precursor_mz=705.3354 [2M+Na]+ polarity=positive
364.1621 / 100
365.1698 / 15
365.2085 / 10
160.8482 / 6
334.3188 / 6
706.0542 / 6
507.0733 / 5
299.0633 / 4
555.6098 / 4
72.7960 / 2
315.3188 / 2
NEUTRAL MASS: 341.1739
FORMULA: C19H23N3O3
PRECURSOR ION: C38H46N6NaO6+
INSTRUMENT: Bruker timsTOF Pro 2
COLLISION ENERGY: 40 eV
CCS: 256.2
